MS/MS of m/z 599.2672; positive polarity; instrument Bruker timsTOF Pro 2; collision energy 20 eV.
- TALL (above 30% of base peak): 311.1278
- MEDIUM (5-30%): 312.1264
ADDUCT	[2M+Na]+
FORMULA	C15H17FN4O
PRECURSOR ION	C30H34F2N8NaO2+
FRAGMENTS	311.1278 C15H17FN4NaO+
